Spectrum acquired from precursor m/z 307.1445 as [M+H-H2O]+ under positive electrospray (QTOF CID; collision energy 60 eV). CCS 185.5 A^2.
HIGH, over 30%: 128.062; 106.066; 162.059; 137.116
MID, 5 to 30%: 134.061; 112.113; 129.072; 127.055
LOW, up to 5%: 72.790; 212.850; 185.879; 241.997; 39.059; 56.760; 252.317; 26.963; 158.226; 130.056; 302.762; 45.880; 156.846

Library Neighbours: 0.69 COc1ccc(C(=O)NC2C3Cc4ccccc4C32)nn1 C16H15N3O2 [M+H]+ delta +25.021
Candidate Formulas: C19H20N2O3 (+1.2 ppm), C14H23F3N2OS (-1.6 ppm), C13H22F2N2O5 (-5.8 ppm), C19H23ClF2 (+6.6 ppm); 43 CHNOPSFCl formulas within 10 ppm
Formula: C19H20N2O3
Fragments: 134.061 C8H8NO+; 129.072 C10H9+; 128.062 C10H8+; 127.055 C10H7+; 106.066 C7H8N+
Smiles: CNC(=O)c1cccc(C(=O)NCC2(O)Cc3ccccc3C2)c1
